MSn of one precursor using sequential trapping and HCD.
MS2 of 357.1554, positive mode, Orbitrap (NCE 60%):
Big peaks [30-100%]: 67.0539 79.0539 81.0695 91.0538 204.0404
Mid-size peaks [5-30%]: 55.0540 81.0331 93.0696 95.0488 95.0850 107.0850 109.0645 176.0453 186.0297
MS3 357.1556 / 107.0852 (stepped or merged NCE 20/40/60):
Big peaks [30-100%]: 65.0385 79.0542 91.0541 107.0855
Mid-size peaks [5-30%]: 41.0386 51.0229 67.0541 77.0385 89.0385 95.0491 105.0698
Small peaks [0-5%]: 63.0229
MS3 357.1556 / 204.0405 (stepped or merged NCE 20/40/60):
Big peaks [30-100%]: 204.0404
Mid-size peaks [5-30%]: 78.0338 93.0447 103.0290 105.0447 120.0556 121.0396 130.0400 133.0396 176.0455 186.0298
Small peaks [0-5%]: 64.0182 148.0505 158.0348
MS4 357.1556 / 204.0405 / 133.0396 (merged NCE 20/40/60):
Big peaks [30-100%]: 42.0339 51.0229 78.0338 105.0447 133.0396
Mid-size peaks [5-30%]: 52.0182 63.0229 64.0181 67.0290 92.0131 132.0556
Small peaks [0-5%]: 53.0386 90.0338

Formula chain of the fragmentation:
C18H21N4O4+, minus C10H10N4O4 gives C8H11+
C18H21N4O4+, minus C9H15NO gives C9H6N3O3+
ADDUCT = [M+H]+
FORMULA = C18H20N4O4
SMILES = N(C(=O)c1cc(C)c2c(=O)[nH]c(=O)[nH]c2n1)C1C2CCOC2C12CCC2
